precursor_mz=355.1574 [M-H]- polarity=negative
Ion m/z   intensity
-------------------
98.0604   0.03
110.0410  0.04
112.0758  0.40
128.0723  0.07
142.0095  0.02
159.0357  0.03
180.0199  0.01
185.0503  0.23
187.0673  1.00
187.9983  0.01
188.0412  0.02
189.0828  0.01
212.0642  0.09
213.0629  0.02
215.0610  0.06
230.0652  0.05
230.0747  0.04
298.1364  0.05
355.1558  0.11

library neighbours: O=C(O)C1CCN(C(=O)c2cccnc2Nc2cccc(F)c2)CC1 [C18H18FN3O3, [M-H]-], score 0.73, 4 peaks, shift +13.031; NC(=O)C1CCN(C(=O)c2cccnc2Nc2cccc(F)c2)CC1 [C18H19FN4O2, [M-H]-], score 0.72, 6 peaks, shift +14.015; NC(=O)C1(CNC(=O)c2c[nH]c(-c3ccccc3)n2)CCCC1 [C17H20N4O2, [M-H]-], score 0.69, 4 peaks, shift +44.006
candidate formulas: C19H21FN4O2 (-0.5 ppm), C21H24O5 (+6.5 ppm), C13H23F3N4O4 (-6.9 ppm); 57 CHNOPSFCl formulas within 10 ppm
formula: C19H21FN4O2
precursor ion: C19H20FN4O2-
fragments: 187.0673 C11H8FN2-, 185.0503 C11H6FN2-, 112.0758 C6H10NO-
groups: amide, aniline nitrogen, benzene ring, pyridine, pyrrolidine, aryl fluoride
smiles: CNC(=O)C1(C)CCN(C(=O)c2cccnc2Nc2cccc(F)c2)C1
instrument: Bruker timsTOF Pro 2
collision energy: 40 eV
ccs: 196.5
